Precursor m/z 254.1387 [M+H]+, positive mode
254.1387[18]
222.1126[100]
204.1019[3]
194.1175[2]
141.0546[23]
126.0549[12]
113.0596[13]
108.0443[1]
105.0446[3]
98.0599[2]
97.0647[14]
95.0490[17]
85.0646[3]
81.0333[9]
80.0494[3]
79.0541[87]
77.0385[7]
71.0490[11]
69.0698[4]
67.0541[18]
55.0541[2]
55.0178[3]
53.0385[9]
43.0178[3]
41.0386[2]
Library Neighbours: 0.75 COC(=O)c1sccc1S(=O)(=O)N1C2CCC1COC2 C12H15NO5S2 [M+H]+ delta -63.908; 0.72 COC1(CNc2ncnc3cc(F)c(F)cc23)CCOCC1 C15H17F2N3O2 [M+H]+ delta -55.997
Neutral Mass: 253.1314
Formula: C13H19NO4
Smiles: COC(=O)C1CCC1C(=O)NC1CC2CCC1O2
Instrument: Orbitrap ID-X, MSn scans merged into one pseudo-MS2
Collision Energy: NCE 15/20/40/60 merged
